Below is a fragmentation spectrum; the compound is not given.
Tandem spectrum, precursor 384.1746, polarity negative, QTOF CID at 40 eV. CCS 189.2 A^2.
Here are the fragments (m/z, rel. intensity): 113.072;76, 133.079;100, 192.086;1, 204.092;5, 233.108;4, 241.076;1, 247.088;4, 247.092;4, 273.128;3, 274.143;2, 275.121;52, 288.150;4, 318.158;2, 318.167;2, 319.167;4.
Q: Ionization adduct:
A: [M+HCOO]-
Q: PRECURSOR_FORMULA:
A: C18H24F2N3O4-
Q: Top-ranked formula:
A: C17H23F2N3O2
Q: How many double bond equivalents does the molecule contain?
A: 7
Q: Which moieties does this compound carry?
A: amide; urea; benzene ring; aryl fluoride
Q: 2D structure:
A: CC(NC(=O)NCC1(c2ccc(F)cc2)CCC1)C(=O)NCCF
